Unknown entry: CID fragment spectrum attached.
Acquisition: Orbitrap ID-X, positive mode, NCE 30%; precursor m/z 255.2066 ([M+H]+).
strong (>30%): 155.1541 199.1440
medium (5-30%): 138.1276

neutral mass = 254.1994
fragments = 199.1440 C10H19N2O2+; 155.1541 C9H19N2+; 138.1276 C9H16N+
formula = C14H26N2O2
rdbe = 3
smiles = CC(C)(C)OC(=O)N1CCCCC12CCCNC2
